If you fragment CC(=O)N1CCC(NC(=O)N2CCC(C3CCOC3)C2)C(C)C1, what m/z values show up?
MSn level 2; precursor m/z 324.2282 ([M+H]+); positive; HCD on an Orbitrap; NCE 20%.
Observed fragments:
+++ [over 30%]: [142.122 [C8H16NO+]	183.113 [C9H15N2O2+]]
++ [5 to 30%]: [98.096 [C6H12N+]	139.123 [C8H15N2+]	140.107 [C8H14NO+]	168.102 [C9H14NO2+]	186.113	324.228 [C17H30N3O3+]]
+ [up to 5%]: [141.102 [C7H13N2O+]]
